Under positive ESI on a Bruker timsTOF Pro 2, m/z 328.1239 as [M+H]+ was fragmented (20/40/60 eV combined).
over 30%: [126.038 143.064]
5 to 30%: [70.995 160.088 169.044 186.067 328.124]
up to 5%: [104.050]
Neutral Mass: 327.1154
Precursor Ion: C16H18N5OS+
Formula: C16H17N5OS
Rdbe: 11
Groups: urea; benzene ring; pyrazole; thiazole
Smiles: CCc1nc(CNC(=O)Nc2cnn(-c3ccccc3)c2)cs1
